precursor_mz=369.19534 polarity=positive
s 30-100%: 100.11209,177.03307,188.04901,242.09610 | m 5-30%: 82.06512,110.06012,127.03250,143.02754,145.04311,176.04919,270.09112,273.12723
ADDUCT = [M+H]+
CANDIDATE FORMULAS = C17H28N4O3S (-0.4 ppm), C20H24F4N2 (+1.4 ppm), C17H25F5N2O (-1.7 ppm), C16H32O7S (+3.2 ppm), C14H26F6N2O2 (-4.8 ppm); 27 CHNOPSFCl formulas within 5 ppm
FORMULA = C17H28N4O3S
GROUPS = amide, sulfonamide, piperidine, imidazole
SMILES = CCn1cnc(S(=O)(=O)N2CCC(C(=O)N3CCC(C)CC3)CC2)c1
INSTRUMENT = Orbitrap ID-X
COLLISION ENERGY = 45% (normalized)
